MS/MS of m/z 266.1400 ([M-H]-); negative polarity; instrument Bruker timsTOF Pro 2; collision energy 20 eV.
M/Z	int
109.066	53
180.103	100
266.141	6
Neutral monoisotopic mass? 267.1471
Formulas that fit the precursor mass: C14H21NO4 (+0.8 ppm), C9H22ClN5O2 (+4.0 ppm), C12H18FN5O (-8.5 ppm); 12 CHNOPSFCl formulas within 10 ppm
Chemical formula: C14H21NO4
Key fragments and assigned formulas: 180.103 C10H14NO2-; 109.066 C7H9O-
Compound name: 3-[N-ethyl-1-(5-ethyl-3-methylfuran-2-yl)formamido]-2-methylpropanoic acid
Suggested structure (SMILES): CCc1cc(C)c(C(=O)N(CC)CC(C)C(=O)O)o1
